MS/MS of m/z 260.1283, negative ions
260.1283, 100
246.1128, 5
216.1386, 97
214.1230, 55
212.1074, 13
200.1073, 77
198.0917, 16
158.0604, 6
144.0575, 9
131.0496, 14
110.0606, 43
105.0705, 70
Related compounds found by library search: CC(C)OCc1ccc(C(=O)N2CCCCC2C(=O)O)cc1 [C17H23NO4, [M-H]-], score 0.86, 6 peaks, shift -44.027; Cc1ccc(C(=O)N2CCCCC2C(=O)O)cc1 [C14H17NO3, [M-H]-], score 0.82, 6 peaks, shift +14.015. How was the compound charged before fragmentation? [M-H]-. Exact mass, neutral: 261.1365. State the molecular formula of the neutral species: C15H19NO3. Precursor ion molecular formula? C15H18NO3-. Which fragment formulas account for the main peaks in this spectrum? 216.1386 C14H18NO-; 214.1230 C14H16NO-; 200.1073 C13H14NO-; 110.0606 C6H8NO-; 105.0705 C8H9-. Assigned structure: Cc1cccc(C(=O)N2CCCCC2C(=O)O)c1C. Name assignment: 1-(2,3-DIMETHYLBENZOYL)PIPERIDINE-2-CARBOXYLIC ACID. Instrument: Orbitrap ID-X. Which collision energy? NCE 30.
